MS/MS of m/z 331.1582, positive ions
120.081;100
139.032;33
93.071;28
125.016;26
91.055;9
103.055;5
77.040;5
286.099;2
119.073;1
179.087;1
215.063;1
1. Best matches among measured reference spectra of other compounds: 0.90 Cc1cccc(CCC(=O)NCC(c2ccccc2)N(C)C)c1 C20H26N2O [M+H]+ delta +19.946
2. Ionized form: [M+H]+
3. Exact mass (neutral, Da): 330.1499
4. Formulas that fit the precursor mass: C19H23ClN2O (+3.1 ppm), C11H24F2N4O3S (-8.5 ppm), C13H22N4O6 (-9.1 ppm); 47 CHNOPSFCl formulas within 10 ppm
5. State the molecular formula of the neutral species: C19H23ClN2O
6. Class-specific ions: 125.016 = chlorobenzyl; 91.055 = benzyl/tropylium; 77.040 = phenyl
7. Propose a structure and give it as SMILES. CN(C)Cc1ccc(CNC(=O)CCc2ccc(Cl)cc2)cc1
8. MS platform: Bruker timsTOF Pro 2
9. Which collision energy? 40 eV
10. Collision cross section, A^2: 169.1
